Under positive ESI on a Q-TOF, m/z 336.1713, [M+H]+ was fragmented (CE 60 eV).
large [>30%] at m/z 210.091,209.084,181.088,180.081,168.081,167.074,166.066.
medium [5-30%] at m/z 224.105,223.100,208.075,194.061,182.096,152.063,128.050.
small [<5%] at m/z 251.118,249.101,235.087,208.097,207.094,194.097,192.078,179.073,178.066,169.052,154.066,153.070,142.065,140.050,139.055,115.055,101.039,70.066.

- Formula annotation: C20H21N3O2
- Best-matching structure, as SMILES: Cc1ccc(-c2cc(C(=O)N3CCN(C)CC3)c3ccccc3n2)o1
- Name: 2-(5-methylfuran-2-yl)-4-(4-methylpiperazine-1-carbonyl)quinoline
